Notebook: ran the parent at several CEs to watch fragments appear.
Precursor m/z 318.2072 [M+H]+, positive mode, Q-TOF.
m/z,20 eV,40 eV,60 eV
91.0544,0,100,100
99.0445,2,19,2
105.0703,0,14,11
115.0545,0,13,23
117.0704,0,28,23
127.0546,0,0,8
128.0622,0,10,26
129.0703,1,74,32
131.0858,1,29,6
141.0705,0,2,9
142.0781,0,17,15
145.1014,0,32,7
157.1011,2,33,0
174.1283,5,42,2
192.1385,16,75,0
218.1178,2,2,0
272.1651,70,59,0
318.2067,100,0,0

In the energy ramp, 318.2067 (C19H28NO3+) starts as the base peak and 91.0544 (C7H7+) ends as it.
formula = C19H27NO3
smiles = CCOC1CC(C(=O)N2CCC(c3ccccc3)C(CO)C2)C1
